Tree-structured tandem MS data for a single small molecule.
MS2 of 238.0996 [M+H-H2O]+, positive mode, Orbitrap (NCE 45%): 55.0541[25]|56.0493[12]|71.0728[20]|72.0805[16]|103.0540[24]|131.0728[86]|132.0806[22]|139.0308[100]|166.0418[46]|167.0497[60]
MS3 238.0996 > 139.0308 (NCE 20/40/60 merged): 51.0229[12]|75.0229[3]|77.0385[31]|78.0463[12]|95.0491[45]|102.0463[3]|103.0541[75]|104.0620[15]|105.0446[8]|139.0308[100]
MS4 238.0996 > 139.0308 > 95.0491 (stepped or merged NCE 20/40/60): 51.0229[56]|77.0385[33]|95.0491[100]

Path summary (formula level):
C13H17ClNO+ -(C5H9NO)-> C8H8Cl+
Question: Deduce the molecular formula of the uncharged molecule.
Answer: C13H18ClNO2
Question: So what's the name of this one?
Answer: hydroxybupropion
Question: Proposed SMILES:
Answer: CC(NC(C)(C)CO)C(=O)c1cccc(Cl)c1
